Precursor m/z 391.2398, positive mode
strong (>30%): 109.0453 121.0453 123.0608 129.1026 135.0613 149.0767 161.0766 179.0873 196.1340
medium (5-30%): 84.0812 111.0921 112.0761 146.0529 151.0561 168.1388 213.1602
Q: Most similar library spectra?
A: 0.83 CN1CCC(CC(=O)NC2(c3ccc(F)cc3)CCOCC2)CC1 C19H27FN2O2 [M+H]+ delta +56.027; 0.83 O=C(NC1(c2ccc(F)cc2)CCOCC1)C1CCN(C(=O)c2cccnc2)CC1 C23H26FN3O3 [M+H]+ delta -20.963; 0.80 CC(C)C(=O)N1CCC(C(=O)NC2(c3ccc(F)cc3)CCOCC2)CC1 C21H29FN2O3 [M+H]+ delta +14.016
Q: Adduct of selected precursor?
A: [M+H]+
Q: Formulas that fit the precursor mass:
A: C14H33ClF2N6O2 (+0.9 ppm), C22H31FN2O3 (+1.7 ppm), C22H34ClF3 (+6.2 ppm), C20H31ClN6 (+6.8 ppm), C19H33ClF2N4 (-9.4 ppm); 45 CHNOPSFCl formulas within 10 ppm
Q: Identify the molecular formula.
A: C22H31FN2O3
Q: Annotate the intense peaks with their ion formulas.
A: 179.0873 C11H12FO+; 149.0767 C10H10F+; 135.0613 C9H8F+; 123.0608 C8H8F+; 109.0453 C7H6F+
Q: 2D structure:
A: C1(NC(=O)C2CCCN(C(=O)C(C)(C)C)C2)(c2ccc(F)cc2)CCOCC1
Q: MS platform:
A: Bruker timsTOF Pro 2
Q: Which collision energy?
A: 40 eV
Q: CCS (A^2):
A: 190.0
